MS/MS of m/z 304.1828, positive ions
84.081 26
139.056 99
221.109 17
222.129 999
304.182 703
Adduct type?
[M+H]+
What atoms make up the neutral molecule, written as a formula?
C17H22FN3O
Determine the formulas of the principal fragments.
222.129 C13H17FNO+; 139.056 C8H8FO+
In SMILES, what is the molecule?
COc1cccc(CN2CCCC(n3cc(C)cn3)C2)c1F
Instrument:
Bruker timsTOF Pro 2
CE:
20 eV
CCS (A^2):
170.4
